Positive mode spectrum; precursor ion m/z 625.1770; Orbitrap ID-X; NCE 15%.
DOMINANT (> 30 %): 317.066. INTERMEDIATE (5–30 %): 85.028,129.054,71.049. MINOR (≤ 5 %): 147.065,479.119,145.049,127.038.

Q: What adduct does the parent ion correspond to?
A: [M+H]+
Q: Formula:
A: C28H32O16
Q: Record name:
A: Narcissoside
Q: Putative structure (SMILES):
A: COc1cc(-c2oc3cc(O)cc(O)c3c(=O)c2OC2OC(COC3OC(C)C(O)C(O)C3O)C(O)C(O)C2O)ccc1O
Q: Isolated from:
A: Calendula officinalis, Ginkgo biloba and others
